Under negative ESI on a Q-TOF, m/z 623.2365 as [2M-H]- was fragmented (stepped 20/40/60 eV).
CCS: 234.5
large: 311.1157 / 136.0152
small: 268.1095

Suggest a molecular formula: C16H16N4O3. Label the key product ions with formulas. 311.1157 C16H15N4O3-; 268.1095 C15H14N3O2-; 136.0152 C5H2N3O2-. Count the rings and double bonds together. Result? 11. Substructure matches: amide, nitrile, benzene ring, pyrimidine. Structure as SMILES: Cc1ccc(C(=O)NCCn2cc(C#N)c(=O)[nH]c2=O)cc1C. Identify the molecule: N-[2-(5-cyano-2,4-dioxo-1,2,3,4-tetrahydropyrimidin-1-yl)ethyl]-3,4-dimethylbenzamide.
